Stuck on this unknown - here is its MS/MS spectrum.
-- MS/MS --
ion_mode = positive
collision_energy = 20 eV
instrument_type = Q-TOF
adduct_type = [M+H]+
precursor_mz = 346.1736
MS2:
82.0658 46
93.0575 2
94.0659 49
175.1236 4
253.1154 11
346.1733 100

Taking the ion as [M+H]+, the neutral mass is 346.1736 - 1.0073 = 345.1663 Da.
Of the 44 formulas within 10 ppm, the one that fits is C19H21F2N3O (+3.1 ppm, RDBE 10).
What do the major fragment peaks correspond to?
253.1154 C13H15F2N2O+, loss of C6H7N
82.0658 C5H8N+, loss of C14H14F2N2O
Here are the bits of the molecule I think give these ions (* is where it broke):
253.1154 *N1CCC(NC(=O)Cc2ccc(F)c(F)c2)CC1
82.0658 *C1CCN(*)CC1
Match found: C19H21F2N3O / O=C(Cc1ccc(F)c(F)c1)NC1CCN(Cc2cccnc2)CC1
